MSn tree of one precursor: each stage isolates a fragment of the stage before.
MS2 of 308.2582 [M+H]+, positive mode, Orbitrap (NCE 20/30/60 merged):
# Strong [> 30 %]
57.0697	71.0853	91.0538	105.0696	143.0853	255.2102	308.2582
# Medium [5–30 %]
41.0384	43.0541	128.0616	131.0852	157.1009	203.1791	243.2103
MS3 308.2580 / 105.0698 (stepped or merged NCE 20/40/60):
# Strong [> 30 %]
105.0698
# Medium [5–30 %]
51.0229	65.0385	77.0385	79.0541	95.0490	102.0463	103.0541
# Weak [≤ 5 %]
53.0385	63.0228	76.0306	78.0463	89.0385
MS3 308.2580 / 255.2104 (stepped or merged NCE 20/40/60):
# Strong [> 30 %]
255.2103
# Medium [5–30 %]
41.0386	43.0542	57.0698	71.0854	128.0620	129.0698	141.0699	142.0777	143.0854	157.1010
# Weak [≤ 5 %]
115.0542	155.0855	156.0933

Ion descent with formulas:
C19H34NO2+, minus C11H25NO2 gives C8H9+
C19H34NO2+, minus H7NO2 gives C19H27+
{"formula": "C19H33NO2", "class": "Organonitrogen compounds / Amines", "smiles": "CCCCCCCCc1ccc(CCC(N)(CO)CO)cc1", "name": "Fingolimod"}
